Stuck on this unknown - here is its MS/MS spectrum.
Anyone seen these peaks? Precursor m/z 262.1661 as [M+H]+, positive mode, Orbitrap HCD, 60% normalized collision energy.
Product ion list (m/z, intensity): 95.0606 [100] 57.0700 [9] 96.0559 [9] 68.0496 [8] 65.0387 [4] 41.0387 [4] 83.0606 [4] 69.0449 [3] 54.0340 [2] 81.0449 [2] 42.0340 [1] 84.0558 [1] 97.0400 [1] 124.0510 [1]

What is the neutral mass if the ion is [M+H]+? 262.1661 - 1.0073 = 261.1588 Da.
5 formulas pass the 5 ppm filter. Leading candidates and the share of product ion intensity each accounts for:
C13H19N5O -0.5 ppm, 100%
C13H27NS2 +1.3 ppm, 16%
C12H23NO5 +4.6 ppm, 16%
C10H20FN5O2 -4.9 ppm, 100%
Candidate C13H19N5O preferred (-0.5 ppm, RDBE 7); candidates such as C10H20FN5O2 achieve the same coverage only with more heteroatom kinds.
Going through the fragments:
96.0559 C4H6N3+, loss of C9H14N2O
95.0606 C5H7N2+, loss of C8H13N3O
83.0606 C4H7N2+, loss of C9H13N3O
57.0700 C4H9+, loss of C9H11N5O; butyl cation
41.0387 C3H5+, loss of C10H15N5O
Each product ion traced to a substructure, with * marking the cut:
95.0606 *Cn1cc(C)cn1
83.0606 *n1cc(C)cn1
57.0700 *C(C)(C)C
Everything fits Cc1cnn(CC(=O)Nc2cnn(C(C)(C)C)c2)c1, a C13H19N5O molecule.
